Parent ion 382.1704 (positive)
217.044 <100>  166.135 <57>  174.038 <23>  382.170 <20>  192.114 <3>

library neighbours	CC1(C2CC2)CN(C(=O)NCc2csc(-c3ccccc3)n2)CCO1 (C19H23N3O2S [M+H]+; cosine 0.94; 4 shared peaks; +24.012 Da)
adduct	[M+H]+
formula	C20H23N5OS
fragments	217.044 C11H9N2OS+; 174.038 C10H8NS+; 166.135 C9H16N3+
groups	urea; benzene ring; piperidine; pyrazole; thiazole
smiles	Cn1nccc1C1CCN(C(=O)NCc2csc(-c3ccccc3)n2)CC1
name	4-(1-methyl-1H-pyrazol-5-yl)-N-[(2-phenyl-1,3-thiazol-4-yl)methyl]piperidine-1-carboxamide
instrument	Bruker timsTOF Pro 2
collision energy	20 eV
ccs	197.6
